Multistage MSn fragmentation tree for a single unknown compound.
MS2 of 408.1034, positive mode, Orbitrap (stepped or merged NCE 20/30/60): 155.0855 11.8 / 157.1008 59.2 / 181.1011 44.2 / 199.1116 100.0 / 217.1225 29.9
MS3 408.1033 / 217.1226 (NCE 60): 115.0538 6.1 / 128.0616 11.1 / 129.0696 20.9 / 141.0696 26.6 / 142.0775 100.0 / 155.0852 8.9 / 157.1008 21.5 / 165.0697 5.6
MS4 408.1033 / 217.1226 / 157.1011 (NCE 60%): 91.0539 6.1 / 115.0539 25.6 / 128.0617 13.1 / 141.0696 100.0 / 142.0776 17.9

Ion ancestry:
C20H23ClNO4S+, minus C6H6ClNO2S gives C14H17O2+, minus C2H4O2 gives C12H13+
1. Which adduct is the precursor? [M+H]+
2. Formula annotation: C20H22ClNO4S
3. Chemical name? terutroban
4. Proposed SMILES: Cc1ccc2c(c1CCC(=O)O)CCC(NS(=O)(=O)c1ccc(Cl)cc1)C2
